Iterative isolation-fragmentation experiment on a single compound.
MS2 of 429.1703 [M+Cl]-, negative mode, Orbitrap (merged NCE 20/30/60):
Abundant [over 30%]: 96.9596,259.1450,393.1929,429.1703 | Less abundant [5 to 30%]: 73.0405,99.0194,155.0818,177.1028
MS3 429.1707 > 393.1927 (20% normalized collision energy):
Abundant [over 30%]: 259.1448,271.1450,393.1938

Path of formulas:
C22H26ClN4O3- -(ClH)-> C22H25N4O3-
FORMULA	C22H26N4O3
SMILES	O=C(CNC(=O)C1CCCN(C(=O)c2ccncc2)C1)NCCc1ccccc1
NAME	N-(2-phenylethyl)-2-{[1-(pyridine-4-carbonyl)piperidin-3-yl]formamido}acetamide
